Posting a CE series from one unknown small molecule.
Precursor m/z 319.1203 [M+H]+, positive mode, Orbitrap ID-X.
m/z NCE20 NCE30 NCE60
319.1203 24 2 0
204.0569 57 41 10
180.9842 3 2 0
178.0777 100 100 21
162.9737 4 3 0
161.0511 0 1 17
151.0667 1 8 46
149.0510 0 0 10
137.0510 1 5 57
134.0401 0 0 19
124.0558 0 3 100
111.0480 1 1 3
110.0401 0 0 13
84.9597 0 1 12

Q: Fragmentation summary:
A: 204.0569 C10H7FN3O+, 178.0777 C9H9FN3+, 161.0511 C9H6FN2+
Q: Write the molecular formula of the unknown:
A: C15H15FN4O3
Q: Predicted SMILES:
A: O=C(Nc1ccnn1-c1ccc(F)cc1)NC1CC(C(=O)O)C1
